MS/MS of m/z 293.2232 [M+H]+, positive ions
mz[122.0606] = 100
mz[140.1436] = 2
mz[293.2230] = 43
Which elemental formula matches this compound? C17H28N2O2
Annotated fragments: 122.0606 C7H8NO+
Degrees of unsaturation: 5
Canonical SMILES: COCCC1(CNCc2ccc(OC)nc2)CCCCC1
MS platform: Bruker timsTOF Pro 2
Collision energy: 20 eV
CCS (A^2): 173.2
